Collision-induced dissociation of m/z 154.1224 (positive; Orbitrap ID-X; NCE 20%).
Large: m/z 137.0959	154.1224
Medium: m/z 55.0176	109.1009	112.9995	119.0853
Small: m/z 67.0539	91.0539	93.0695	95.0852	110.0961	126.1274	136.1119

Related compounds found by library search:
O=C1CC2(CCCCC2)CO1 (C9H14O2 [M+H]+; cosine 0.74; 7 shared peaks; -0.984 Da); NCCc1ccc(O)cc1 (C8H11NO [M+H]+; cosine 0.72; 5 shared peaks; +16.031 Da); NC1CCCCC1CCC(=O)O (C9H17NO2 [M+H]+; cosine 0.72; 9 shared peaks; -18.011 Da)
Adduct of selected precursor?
[M+H-H2O]+
Composition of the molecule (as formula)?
C9H17NO2
Elemental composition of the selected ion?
C9H16NO+
What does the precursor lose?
H3N (ammonia) to 137.0959
Which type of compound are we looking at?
Amino acids, peptides, and analogues
Give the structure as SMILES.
NCC1(CC(=O)O)CCCCC1
So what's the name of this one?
gabapentin
